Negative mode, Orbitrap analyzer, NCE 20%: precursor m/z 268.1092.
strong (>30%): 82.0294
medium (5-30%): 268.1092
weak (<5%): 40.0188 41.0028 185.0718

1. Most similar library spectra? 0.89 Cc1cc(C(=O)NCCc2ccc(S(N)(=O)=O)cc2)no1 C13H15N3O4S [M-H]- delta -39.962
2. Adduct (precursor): [M-H]-
3. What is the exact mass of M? 269.1164
4. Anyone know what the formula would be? C15H15N3O2
5. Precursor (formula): C15H14N3O2-
6. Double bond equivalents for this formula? 10
7. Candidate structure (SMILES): Cc1ccc2[nH]c(C(=O)NCc3cc(C)on3)cc2c1
